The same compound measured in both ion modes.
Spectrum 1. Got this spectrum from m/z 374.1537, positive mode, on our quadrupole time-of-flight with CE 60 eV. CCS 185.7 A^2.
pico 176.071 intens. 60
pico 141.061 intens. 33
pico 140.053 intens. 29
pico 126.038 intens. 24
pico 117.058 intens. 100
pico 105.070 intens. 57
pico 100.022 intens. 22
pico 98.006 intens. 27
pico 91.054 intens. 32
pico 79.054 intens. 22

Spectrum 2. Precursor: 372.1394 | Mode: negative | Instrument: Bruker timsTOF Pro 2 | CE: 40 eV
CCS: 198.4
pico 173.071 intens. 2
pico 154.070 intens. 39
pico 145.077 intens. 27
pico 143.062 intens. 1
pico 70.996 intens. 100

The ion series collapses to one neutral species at 373.1464 from 374.1537 as [M+H]+, 373.1467 from 372.1394 as [M-H]-.
State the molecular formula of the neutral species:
C19H23N3O3S
Assign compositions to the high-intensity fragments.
from the [M-H]- precursor, 154.070 C8H12NS-; 145.077 C9H9N2-
Structural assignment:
Cc1nc(C(C)(C)C)sc1C(=O)NCc1cccc(N2CCOC2=O)c1
